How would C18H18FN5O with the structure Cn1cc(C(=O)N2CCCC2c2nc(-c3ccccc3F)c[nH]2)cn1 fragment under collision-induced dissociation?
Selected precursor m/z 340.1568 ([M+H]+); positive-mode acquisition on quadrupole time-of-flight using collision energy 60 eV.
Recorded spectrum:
Intense (> 30 %): 109.0412 [C5H5N2O+]; 136.0566; 200.0753 [C12H9FN2+]; 215.0985 [C13H12FN2+] | Moderate (5–30 %): 116.0503; 135.0483; 175.0673 [C10H8FN2+]; 176.0749 [C10H9FN2+]; 213.0832 [C13H10FN2+] | Faint (≤ 5 %): 83.0302; 121.0458; 163.0670 [C9H8FN2+]; 172.0557 [C11H7FN+]; 199.0678 [C12H8FN2+]
